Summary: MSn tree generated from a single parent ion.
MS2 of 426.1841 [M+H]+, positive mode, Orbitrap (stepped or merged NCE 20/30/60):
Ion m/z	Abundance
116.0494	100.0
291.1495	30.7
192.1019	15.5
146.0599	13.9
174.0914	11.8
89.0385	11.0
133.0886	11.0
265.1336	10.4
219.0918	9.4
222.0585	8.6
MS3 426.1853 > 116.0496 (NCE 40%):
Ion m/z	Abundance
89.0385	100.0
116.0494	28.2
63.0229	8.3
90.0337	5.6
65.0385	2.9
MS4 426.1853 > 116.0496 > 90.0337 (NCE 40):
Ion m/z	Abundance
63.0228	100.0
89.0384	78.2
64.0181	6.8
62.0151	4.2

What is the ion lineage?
C23H28N3O3S+ -(C15H22N2O3S)-> C8H6N+ -(C2H2)-> C6H4N+
{"formula": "C23H27N3O3S", "name": "1-acetyl-N-[(4-cyanophenyl)methyl]-N-(2-methylpropyl)-1,2,3,4-tetrahydroquinoline-7-sulfonamide", "smiles": "CC(=O)N1CCCc2ccc(S(=O)(=O)N(Cc3ccc(C#N)cc3)CC(C)C)cc21"}
